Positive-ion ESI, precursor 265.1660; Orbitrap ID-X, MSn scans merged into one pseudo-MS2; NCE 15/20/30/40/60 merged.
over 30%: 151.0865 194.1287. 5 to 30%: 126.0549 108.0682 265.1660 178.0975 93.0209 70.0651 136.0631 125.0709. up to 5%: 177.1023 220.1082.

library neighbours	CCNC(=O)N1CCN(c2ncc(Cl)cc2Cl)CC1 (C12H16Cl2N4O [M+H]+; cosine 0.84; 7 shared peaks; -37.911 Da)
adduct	[M+H]+
candidate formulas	C13H20N4O2 (+0.4 ppm), C13H28OS2 (+2.1 ppm), C8H21ClN8 (+3.6 ppm), C10H21FN4O3 (-4.0 ppm)
formula	C13H20N4O2
smiles	CCNC(=O)N1CCN(c2cc(OC)ccn2)CC1
